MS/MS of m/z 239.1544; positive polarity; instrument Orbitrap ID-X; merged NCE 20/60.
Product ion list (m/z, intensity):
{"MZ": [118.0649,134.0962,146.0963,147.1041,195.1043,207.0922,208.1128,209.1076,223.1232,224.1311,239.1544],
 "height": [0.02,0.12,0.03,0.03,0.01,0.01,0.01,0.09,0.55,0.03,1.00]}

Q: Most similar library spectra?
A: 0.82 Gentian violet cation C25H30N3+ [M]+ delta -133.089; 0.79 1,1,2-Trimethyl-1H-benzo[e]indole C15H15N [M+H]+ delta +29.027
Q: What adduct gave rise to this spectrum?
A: [M]+
Q: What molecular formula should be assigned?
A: C16H19N2+
Q: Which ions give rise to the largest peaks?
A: 223.1232 C15H15N2+; 209.1076 C14H13N2+; 134.0962 C9H12N+
Q: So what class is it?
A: Benzene and substituted derivatives / Styrenes
Q: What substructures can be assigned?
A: aniline nitrogen; benzene ring; pyridine
Q: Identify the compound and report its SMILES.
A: CN(C)c1ccc(C=Cc2cccc[n+]2C)cc1
Q: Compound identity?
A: N,N-dimethyl-4-[2-(1-methylpyridin-1-ium-2-yl)ethenyl]aniline
